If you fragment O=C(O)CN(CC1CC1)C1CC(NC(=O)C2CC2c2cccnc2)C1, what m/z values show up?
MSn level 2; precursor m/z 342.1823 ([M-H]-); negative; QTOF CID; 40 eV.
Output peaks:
moz: [128.071, 142.065, 144.046, 161.070, 187.090, 213.099, 213.109]
ab: [999, 111, 54, 336, 100, 98, 95]
annotation: ["C6H10NO2-", null, "C9H6NO-", "C9H9N2O-", null, null, null]
